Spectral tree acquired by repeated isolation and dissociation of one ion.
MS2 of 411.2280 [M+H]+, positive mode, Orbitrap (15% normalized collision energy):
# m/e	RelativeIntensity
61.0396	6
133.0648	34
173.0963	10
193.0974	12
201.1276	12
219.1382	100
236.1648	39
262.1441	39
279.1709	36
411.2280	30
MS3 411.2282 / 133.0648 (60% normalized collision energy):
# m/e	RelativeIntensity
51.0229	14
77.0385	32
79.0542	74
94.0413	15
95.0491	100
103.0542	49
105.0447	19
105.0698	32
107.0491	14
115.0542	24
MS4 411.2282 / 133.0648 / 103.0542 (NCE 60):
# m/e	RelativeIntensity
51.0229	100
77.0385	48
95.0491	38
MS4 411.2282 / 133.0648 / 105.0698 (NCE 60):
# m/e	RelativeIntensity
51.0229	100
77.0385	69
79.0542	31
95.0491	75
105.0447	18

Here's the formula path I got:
C24H31N2O4+, minus C15H22N2O3 gives C9H9O+, minus CH2O gives C8H7+
C24H31N2O4+, minus C15H22N2O3 gives C9H9O+, minus CO gives C8H9+
formula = C24H30N2O4
smiles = c1ccc2c(c1O)CCC2NC(=O)NCC1(c2ccc(OCC)cc2)CCOCC1
